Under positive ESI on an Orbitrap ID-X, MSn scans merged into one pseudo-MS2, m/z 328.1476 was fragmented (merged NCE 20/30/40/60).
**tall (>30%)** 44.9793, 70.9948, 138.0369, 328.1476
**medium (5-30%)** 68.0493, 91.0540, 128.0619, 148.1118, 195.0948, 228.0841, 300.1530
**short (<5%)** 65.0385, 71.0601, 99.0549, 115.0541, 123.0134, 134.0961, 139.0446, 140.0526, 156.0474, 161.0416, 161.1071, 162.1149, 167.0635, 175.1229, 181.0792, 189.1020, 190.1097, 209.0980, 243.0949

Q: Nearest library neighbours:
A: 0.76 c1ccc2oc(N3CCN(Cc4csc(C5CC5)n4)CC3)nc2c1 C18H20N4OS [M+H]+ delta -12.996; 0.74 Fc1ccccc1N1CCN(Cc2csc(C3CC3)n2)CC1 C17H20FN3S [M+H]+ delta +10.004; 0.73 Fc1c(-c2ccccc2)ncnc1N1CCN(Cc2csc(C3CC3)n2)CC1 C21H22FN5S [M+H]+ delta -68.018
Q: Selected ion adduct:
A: [M+H]+
Q: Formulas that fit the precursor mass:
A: C10H17N9O4 (-0.1 ppm), C18H21N3OS (-0.6 ppm), C16H23FNO3P (+1.1 ppm), C14H24ClF2NO3 (-2.9 ppm), C15H22FN3O2S (-4.1 ppm); 18 CHNOPSFCl formulas within 5 ppm
Q: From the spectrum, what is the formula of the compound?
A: C18H21N3OS
Q: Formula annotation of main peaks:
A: 300.1530 C17H22N3S+; 138.0369 C7H8NS+; 91.0540 C7H7+
Q: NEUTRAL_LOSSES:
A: CO (carbon monoxide) to 300.1530
Q: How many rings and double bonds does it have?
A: 10
Q: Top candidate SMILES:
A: O=C1CN(Cc2csc(C3CC3)n2)CCN1Cc1ccccc1
